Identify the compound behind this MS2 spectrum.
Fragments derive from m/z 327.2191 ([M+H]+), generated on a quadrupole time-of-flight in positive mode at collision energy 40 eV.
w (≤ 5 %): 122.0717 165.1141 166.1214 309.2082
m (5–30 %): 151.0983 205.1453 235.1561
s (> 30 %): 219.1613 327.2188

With [M+H]+ as the ion type, we get M = 327.2191 - 1.0073 = 326.2118.
18 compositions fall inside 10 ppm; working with C19H26N4O (+3.6 ppm; RDBE 9).
Assign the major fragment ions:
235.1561 C12H19N4O+, loss of toluene (C7H8)
219.1613 C12H19N4+, loss of C7H8O
205.1453 C11H17N4+, loss of C8H10O
165.1141 C8H13N4+, loss of C11H14O
151.0983 C7H11N4+, loss of C12H16O
Observed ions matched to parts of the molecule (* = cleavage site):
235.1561 *C1(CO)CCN(c2ccnc(N(C)C)n2)CC1
205.1453 *C1(*)CCN(c2ccnc(N(C)C)n2)CC1
Result: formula C19H26N4O, SMILES CN(C)c1nccc(N2CCC(CO)(Cc3ccccc3)CC2)n1
